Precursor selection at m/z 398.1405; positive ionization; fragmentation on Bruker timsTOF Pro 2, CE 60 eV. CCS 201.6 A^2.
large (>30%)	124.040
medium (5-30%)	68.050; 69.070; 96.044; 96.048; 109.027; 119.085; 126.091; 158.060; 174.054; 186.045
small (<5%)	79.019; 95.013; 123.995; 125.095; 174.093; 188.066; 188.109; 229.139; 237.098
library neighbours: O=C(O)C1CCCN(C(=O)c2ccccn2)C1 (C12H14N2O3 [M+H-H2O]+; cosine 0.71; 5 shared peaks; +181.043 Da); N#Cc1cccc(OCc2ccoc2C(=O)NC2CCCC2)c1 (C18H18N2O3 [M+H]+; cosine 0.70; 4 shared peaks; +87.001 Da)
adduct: [M+Na]+
neutral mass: 375.1504
candidate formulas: C20H25NO4S (+2.3 ppm), C16H25NO9 (-4.4 ppm), C13H28ClFN3O4P (+6.1 ppm), C14H25ClF3N3O3 (-6.3 ppm), C20H22FNO5 (+8.2 ppm); 83 CHNOPSFCl formulas within 10 ppm
formula: C20H25NO4S
smiles: O=C(NC1CCCCCCC1)c1occc1CS(=O)(=O)c1ccccc1
